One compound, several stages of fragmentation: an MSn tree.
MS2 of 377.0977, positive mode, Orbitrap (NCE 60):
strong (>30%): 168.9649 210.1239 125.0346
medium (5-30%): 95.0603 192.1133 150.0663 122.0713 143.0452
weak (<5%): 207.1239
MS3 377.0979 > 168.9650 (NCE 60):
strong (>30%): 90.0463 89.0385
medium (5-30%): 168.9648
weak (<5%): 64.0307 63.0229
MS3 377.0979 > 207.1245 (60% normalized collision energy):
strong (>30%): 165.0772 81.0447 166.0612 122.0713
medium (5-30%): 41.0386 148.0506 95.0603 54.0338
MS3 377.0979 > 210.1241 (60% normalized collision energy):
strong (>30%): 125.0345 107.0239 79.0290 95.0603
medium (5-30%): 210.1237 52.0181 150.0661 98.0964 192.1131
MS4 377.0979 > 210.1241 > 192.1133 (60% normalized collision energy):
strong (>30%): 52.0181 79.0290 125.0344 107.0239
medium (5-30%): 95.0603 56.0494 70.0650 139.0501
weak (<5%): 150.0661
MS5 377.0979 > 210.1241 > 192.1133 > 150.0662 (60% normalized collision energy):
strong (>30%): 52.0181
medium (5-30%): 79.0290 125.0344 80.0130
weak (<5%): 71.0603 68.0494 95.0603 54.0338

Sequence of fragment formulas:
C17H22BrN4O+ -(C10H16N4O)-> C7H6Br+
C17H22BrN4O+ -(C7H7Br)-> C10H15N4O+
What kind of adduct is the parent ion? [M+H]+. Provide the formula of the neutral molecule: C17H21BrN4O. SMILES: CCCN1CCn2cc(C(=O)NCc3ccc(Br)cc3)nc2C1. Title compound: N-[(4-BROMOPHENYL)METHYL]-7-PROPYL-5H,6H,7H,8H-IMIDAZO[1,2-A]PYRAZINE-2-CARBOXAMIDE.
